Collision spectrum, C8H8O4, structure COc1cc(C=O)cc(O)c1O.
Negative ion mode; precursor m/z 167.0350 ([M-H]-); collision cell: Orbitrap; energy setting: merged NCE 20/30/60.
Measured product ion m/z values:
(152.011,100);
(167.034,33);
(124.016,9)
